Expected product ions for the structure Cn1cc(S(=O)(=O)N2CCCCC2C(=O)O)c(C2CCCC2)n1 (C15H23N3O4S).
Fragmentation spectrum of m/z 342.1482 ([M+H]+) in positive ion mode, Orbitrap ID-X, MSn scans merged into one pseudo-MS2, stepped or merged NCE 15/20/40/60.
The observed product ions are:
342.1478	1.000 <C15H24N3O4S+>
109.0759	0.551 <C6H9N2+>
84.0806	0.345 <C5H10N+>
296.1429	0.225 <C14H22N3O2S+>
145.0066	0.176 <C4H5N2O2S+>
141.0480	0.122 <C6H9N2S+>
151.0324	0.102 <C7H7N2S+>
213.0693	0.099 <C9H13N2O2S+>
83.0602	0.078 <C4H7N2+>
153.0480	0.072 <C7H9N2S+>
55.0178	0.070 <C3H3O+>
177.0482	0.068
